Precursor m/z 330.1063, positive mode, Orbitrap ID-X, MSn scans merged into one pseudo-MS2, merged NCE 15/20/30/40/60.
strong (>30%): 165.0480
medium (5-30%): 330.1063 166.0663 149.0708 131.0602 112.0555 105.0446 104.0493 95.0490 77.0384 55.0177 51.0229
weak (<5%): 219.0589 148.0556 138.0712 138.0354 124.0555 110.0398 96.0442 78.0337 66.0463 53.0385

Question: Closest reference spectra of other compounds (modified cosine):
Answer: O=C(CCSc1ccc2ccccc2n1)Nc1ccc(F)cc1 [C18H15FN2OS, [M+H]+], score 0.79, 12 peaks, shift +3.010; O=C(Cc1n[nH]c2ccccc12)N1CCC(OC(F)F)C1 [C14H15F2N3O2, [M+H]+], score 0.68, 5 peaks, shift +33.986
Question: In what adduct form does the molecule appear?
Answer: [M+H]+
Question: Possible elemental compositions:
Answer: C14H14F3N3O3 (+0.9 ppm), C17H16FN3OS (-2.4 ppm), C8H15F3N7O2P (+4.0 ppm), C17H13F2N3O2 (+4.4 ppm), C19H20ClNS (-4.5 ppm); 34 CHNOPSFCl formulas within 5 ppm
Question: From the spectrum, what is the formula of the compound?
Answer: C17H16FN3OS
Question: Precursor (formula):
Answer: C17H17FN3OS+
Question: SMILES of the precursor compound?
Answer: Cc1cc(C)c(C#N)c(SCCC(=O)Nc2ccc(F)cc2)n1
Question: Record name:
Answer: 3-[(3-cyano-4,6-dimethyl-2-pyridinyl)sulfanyl]-N-(4-fluorophenyl)propanamide
